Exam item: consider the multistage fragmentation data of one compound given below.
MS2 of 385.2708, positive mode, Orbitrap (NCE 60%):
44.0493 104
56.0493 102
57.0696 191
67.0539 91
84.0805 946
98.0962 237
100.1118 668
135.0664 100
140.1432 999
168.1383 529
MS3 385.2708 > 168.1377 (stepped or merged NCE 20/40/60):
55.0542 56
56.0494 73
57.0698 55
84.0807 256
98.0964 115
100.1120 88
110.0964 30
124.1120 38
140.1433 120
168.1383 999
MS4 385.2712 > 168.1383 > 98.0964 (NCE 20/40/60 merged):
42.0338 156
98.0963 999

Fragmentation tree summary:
C21H33N6O+ -(C11H15N5)-> C10H18NO+ -(C4H6O)-> C6H12N+
Q: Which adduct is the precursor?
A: [M+H]+
Q: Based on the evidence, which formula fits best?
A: C21H32N6O
Q: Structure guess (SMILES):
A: CC(C)CN1CCCC(C(=O)NCC(Nc2ncnn3cccc23)C2CC2)C1
